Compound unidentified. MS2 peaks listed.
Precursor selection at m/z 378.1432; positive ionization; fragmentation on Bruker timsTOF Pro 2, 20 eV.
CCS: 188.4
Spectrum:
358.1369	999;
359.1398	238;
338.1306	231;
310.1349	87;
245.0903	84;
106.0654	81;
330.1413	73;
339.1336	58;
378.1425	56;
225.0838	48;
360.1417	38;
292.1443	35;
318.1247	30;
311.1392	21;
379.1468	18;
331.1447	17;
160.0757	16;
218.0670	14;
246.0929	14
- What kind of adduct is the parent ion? [M+H]+
- Monoisotopic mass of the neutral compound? 377.1351
- Which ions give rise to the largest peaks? 358.1369 C19H18F2N3O2+, 338.1306 C19H17FN3O2+, 310.1349 C18H17FN3O+
- Deduce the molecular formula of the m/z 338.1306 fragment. C19H17FN3O2+
- what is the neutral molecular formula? C19H18F3N3O2
- Number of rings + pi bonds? 11
- Structure, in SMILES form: CC(=O)Nc1ccc(NC2CCN(c3ccccc3)C2=O)c(C(F)(F)F)c1
